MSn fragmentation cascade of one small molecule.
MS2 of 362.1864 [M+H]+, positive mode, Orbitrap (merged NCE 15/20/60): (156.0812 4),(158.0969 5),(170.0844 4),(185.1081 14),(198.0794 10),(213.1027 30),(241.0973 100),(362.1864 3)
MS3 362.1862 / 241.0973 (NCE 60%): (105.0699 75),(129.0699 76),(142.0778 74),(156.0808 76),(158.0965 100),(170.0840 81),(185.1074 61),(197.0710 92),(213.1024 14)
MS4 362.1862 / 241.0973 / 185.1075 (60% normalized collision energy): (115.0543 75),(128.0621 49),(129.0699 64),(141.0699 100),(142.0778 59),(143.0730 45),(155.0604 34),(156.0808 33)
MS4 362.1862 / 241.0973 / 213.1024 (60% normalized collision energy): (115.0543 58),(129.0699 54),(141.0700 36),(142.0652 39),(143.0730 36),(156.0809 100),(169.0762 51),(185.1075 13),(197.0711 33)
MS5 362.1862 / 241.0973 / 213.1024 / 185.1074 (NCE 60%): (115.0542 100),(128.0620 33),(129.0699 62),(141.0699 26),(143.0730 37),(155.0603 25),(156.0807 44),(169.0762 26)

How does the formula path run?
C22H24N3O2+, minus C8H11N gives C14H13N2O2+, minus C2O2 gives C12H13N2+
C22H24N3O2+, minus C8H11N gives C14H13N2O2+, minus CO gives C13H13N2O+, minus CO gives C12H13N2+
{"formula": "C22H23N3O2", "smiles": "CCN(C(=O)Cn1nc(-c2ccc(C)c(C)c2)ccc1=O)c1ccccc1"}
